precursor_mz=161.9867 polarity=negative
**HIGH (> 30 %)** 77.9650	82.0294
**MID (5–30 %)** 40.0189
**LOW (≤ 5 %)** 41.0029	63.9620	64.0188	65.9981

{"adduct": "[M-H]-", "neutral_mass": "162.9939", "formula": "C4H5NO4S", "fragments": "82.0294 C4H4NO-, 77.9650 NO2S-, 40.0189 C2H2N-", "class": "Organic acids and derivatives > Organic sulfuric acids and derivatives", "groups": "lactam, sulfonamide", "smiles": "CC1=CC(=O)NS(=O)(=O)O1", "name": "Acesulfame", "instrument": "Orbitrap ID-X", "collision_energy": "NCE 60%"}
